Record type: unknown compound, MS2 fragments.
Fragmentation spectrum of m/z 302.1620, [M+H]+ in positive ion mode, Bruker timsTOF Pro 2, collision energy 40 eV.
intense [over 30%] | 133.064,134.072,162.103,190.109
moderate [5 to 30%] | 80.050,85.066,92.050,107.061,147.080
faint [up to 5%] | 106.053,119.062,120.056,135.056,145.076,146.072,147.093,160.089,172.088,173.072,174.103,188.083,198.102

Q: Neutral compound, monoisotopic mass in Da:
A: 301.1539
Q: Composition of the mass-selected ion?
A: C15H20N5O2+
Q: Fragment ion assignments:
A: 190.109 C9H12N5+; 92.050 C6H6N+; 80.050 C5H6N+
Q: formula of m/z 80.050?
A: C5H6N+
Q: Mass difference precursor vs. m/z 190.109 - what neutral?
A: C6H8O2
Q: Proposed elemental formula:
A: C15H19N5O2
Q: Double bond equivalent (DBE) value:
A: 9
Q: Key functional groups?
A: amide, benzene ring
Q: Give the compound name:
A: N-[2-(5-ethyl-1H-1,2,3,4-tetrazol-1-yl)phenyl]oxane-3-carboxamide
Q: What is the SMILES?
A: CCc1nnnn1-c1ccccc1NC(=O)C1CCCOC1
